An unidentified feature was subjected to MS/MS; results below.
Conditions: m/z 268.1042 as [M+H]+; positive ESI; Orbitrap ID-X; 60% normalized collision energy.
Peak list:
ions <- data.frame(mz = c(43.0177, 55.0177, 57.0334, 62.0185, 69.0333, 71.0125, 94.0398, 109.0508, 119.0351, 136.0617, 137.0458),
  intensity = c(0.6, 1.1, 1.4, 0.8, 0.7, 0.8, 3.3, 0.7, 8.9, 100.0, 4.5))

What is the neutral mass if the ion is [M+H]+? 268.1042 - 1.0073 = 267.0969 Da.
Candidate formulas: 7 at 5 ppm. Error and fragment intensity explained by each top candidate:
C10H13N5O4 +0.6 ppm, 99%
C8H15F2N5OS +1.4 ppm, 7%
C10H21NO3S2 +2.4 ppm, 8%
C7H14FN5O5 -3.6 ppm, 4%
C11H9N9 -4.4 ppm, 92%
In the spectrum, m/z 57.0334 is attributed to C3H5O+ from C10H13N5O4, which C11H9N9 cannot reproduce.
The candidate C10H13N5O4 wins on explained fragment intensity; error +0.6 ppm, RDBE 7.
Product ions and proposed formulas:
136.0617 C5H6N5+, loss of an anhydropentose (C5H8O4); protonated adenine
119.0351 C5H3N4+, loss of C5H11NO4
Structural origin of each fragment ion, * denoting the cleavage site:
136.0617 *n1cnc2c(N)ncnc21
119.0351 *c1ncnc2c1ncn2*
Identified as Nc1ncnc2c1ncn2C1OC(CO)C(O)C1O (molecular formula C10H13N5O4).
Exact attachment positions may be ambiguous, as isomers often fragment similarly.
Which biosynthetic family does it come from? Carbohydrates / Nucleosides
Which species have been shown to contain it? Crocus sativus, Ophiocordyceps sinensis, Panax ginseng, among others
